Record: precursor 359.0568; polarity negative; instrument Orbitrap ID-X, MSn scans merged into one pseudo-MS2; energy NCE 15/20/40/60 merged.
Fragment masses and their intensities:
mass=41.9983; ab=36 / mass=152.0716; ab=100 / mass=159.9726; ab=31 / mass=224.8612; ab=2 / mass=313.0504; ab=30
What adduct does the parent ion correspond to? [M+HCOO]-. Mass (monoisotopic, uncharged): 314.0589. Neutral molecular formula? C14H16Cl2N2O2. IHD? 7. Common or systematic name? Lu AF21934. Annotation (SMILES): NC(=O)C1CCCCC1C(=O)Nc1ccc(Cl)c(Cl)c1.
